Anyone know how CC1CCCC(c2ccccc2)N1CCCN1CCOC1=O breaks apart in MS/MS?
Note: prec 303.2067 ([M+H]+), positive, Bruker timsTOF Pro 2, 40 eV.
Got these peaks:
strong (>30%): 100.0396 [C4H6NO2+] 117.0704 [C9H9+] 128.0712 [C6H10NO2+]
medium (5-30%): 91.0544 [C7H7+] 115.0547 [C9H7+]
weak (<5%): 84.0808 [C5H10N+] 303.2075 [C18H27N2O2+]
